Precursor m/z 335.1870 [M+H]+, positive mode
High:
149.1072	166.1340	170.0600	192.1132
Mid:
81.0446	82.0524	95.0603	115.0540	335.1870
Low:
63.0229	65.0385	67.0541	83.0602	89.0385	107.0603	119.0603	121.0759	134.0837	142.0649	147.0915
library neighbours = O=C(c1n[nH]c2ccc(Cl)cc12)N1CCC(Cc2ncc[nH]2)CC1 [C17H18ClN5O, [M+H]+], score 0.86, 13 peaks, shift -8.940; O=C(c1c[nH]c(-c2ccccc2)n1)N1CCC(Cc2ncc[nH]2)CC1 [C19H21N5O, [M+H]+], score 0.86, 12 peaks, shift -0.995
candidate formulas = C17H31FOS2 (-0.9 ppm), C20H22N4O (+1.1 ppm), C10H20F2N10O (+2.3 ppm), C8H25F2N8O2P (-2.7 ppm), C15H22F4N4 (+5.0 ppm); 16 CHNOPSFCl formulas within 5 ppm
formula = C20H22N4O
fragments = 192.1132 C10H14N3O+, 170.0600 C11H8NO+, 166.1340 C9H16N3+, 149.1072 C9H13N2+, 95.0603 C5H7N2+, 82.0524 C4H6N2+, 81.0446 C4H5N2+, 67.0541 C5H7+
smiles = O=C(c1ccc(-c2ccccc2)[nH]1)N1CCC(Cc2ncc[nH]2)CC1
instrument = Orbitrap ID-X, MSn scans merged into one pseudo-MS2
collision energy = stepped or merged NCE 20/30/40/60
